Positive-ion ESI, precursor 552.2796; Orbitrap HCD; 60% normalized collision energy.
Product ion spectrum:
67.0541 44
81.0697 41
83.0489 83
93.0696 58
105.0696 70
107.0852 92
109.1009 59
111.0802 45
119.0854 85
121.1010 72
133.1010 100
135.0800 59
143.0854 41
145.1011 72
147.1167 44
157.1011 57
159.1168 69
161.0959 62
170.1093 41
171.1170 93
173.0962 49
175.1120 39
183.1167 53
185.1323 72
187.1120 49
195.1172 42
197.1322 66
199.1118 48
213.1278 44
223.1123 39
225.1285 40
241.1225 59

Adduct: [M+NH4]+. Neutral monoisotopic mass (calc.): 534.2465. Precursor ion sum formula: C28H42NO10+. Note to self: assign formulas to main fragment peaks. 185.1323 C14H17+; 171.1170 C13H15+; 145.1011 C11H13+; 133.1010 C10H13+; 121.1010 C9H13+; 119.0854 C9H11+; 107.0852 C8H11+; 83.0489 C5H7O+. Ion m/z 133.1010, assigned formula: C10H13+. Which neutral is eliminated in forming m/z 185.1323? C14H25NO10. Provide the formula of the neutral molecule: C28H38O10. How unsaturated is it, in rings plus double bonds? 10. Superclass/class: Lipids and lipid-like molecules > Steroids and steroid derivatives > Steroid lactones. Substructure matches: ester, lactone, ketone, alcohol, methoxy. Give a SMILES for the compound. C1C(=C)C2(C)C(=O)C(C)(C(=O)OC)OC(=O)C2C2(C)C(OC(C)=O)C(O)C3C(C)(C)C(=O)CC(O)C3(C)C12.
